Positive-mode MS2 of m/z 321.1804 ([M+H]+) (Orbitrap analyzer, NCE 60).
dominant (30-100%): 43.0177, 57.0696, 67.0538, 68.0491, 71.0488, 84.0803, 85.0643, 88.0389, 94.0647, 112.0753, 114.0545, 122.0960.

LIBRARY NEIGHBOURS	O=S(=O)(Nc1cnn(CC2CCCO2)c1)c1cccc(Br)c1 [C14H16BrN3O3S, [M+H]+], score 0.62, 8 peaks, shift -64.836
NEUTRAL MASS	320.1736
FORMULA	C17H24N2O4
FRAGMENTS	122.0960 C8H12N+; 114.0545 C5H8NO2+; 85.0643 C5H9O+; 84.0803 C5H10N+; 71.0488 C4H7O+
DIAGNOSTIC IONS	57.0696 = butyl cation
RDBE	7
SMILES	O1CCCC1CNC(CC(=O)Nc1ccccc1CC)C(=O)O
